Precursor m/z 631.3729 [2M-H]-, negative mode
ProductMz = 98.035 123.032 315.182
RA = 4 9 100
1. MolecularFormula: C17H24N4O2
2. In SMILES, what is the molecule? CC(C)COc1ccc(C(C)(C)C(=O)NCc2nnc[nH]2)cc1
3. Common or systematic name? 2-methyl-2-[4-(2-methylpropoxy)phenyl]-N-[(4H-1,2,4-triazol-3-yl)methyl]propanamide
4. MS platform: Bruker timsTOF Pro 2
5. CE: 60 eV
6. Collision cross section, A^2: 246.1
